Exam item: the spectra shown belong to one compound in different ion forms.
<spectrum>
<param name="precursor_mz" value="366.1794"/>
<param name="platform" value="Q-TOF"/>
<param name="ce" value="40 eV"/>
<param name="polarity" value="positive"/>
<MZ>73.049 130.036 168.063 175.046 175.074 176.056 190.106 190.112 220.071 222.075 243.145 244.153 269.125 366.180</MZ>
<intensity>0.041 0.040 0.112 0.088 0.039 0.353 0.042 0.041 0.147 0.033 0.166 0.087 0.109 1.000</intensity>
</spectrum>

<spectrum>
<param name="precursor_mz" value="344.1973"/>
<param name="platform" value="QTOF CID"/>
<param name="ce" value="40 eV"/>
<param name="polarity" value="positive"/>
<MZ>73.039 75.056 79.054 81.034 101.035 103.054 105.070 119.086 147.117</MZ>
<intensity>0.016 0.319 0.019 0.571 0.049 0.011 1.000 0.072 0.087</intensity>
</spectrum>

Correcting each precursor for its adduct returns 343.1902 from 366.1794 as [M+Na]+; 343.1900 from 344.1973 as [M+H]+.
Molecular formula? C19H25N3O3. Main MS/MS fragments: from the [M+H]+ precursor, 147.117 C11H15+; 105.070 C8H9+; 101.035 C3H5N2O2+; 81.034 C5H5O+; 75.056 C2H7N2O+. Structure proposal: Cc1ccccc1CC(C)(C)NC(=O)CNC(=O)NCc1ccco1. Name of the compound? 2-({[(furan-2-yl)methyl]carbamoyl}amino)-N-[2-methyl-1-(2-methylphenyl)propan-2-yl]acetamide.
